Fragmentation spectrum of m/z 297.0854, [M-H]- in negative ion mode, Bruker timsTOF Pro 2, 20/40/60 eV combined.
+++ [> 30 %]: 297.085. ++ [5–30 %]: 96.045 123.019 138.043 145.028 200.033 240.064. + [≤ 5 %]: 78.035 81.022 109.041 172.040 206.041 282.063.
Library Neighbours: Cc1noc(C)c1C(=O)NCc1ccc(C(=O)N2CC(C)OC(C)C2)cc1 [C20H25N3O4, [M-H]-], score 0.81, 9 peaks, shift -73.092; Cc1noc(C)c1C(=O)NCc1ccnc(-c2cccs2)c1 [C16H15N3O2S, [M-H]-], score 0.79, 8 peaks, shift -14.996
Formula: C14H13F3N2O2
Fragments: 200.033 C9H5F3NO-; 145.028 C7H4F3-; 138.043 C6H6N2O2-; 123.019 C5H3N2O2-; 96.045 C5H6NO-
Name: 3,5-dimethyl-N-{[4-(trifluoromethyl)phenyl]methyl}-1,2-oxazole-4-carboxamide
Smiles: o1nc(C)c(C(=O)NCc2ccc(C(F)(F)F)cc2)c1C
